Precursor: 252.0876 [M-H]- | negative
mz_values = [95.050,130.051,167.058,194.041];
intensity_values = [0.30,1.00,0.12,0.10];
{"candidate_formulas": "C12H15NO5 (-0.6 ppm), C9H16FNO6 (-5.1 ppm), C13H11N5O (-5.9 ppm), C10H20FNOS2 (-8.5 ppm), C10H14F3NO3 (+9.1 ppm); 11 CHNOPSFCl formulas within 10 ppm", "formula": "C12H15NO5", "fragments": "167.058 C8H9NO3-, 130.051 C5H8NO3-, 95.050 C6H7O-", "smiles": "c1(C)cc(C(=O)N2CCOC(C(=O)O)C2)c(C)o1", "instrument": "Bruker timsTOF Pro 2", "collision_energy": "40 eV", "ccs": "172.5"}
